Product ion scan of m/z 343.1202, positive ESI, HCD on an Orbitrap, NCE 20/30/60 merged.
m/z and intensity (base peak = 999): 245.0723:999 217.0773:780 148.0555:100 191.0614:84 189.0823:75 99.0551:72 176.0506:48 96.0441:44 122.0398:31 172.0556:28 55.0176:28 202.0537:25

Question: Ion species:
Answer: [M+H]+
Question: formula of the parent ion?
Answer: C17H16FN4O3+
Question: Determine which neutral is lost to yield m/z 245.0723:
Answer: C4H6N2O
Question: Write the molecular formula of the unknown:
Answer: C17H15FN4O3
Question: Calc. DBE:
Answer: 12
Question: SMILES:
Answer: Cc1cc(NC(=O)C(C)n2nc(-c3ccc(F)cc3)ccc2=O)on1
